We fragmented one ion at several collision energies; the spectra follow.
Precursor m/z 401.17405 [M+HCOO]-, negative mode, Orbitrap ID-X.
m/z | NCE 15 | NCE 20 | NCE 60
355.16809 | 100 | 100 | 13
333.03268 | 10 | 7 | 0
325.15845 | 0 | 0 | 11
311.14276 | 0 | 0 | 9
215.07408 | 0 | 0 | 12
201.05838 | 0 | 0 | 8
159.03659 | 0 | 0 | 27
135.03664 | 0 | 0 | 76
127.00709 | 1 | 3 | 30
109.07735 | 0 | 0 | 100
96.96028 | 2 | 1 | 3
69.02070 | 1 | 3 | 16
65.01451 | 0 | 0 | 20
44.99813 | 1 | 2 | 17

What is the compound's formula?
C18H21FN6O
Report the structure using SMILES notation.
OCCNc1nc(NC2CCCC2)nc2c1cnn2-c1ccc(F)cc1
